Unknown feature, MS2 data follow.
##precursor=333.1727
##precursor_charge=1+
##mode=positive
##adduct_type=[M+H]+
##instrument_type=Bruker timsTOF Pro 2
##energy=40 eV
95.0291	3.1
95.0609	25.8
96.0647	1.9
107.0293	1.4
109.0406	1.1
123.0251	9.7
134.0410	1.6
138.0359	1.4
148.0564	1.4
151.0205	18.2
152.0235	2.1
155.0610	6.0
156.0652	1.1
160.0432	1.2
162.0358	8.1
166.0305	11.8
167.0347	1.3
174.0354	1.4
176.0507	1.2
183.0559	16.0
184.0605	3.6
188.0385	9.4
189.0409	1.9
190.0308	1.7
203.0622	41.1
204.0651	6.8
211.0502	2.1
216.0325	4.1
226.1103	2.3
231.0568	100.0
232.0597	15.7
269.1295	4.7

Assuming [M+H]+, what neutral mass results? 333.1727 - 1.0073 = 332.1654 Da.
There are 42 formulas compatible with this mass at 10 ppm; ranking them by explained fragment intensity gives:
C17H21FN4O2 +1.7 ppm, 91%
C10H21FN10S -0.4 ppm, 87%
C12H22ClFN8 +4.3 ppm, 81%
C10H18F2N10O +6.4 ppm, 78%
C20H20N4O +5.2 ppm, 76%
The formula C17H21FN4O2 best accounts for the observed fragments, at +1.7 ppm and RDBE 9.
Sub-formulas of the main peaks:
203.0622 C11H8FN2O+, loss of C6H14N2O
188.0385 C10H5FN2O+, loss of C7H17N2O
183.0559 C8H8FN2O2+, loss of C9H14N2
166.0305 C8H5FNO2+, loss of C9H17N3
151.0205 C8H4FO2+, loss of C9H18N4
123.0251 C7H4FO+, loss of C10H18N4O
95.0609 C5H7N2+, loss of C12H15FN2O2
Product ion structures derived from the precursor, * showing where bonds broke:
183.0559 *N(*)C(=O)c1cc(C(N)=O)ccc1F
166.0305 *C(=O)c1cc(C(N)=O)ccc1F
151.0205 *C(=O)c1ccc(F)c(C(*)=O)c1
95.0609 *Cc1cnn(C)c1
Confirmed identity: 6-fluoro-N1-[(1-methyl-1H-pyrazol-4-yl)methyl]-N1-(2-methylpropyl)benzene-1,3-dicarboxamide, C17H21FN4O2, CC(C)CN(Cc1cnn(C)c1)C(=O)c1cc(C(N)=O)ccc1F
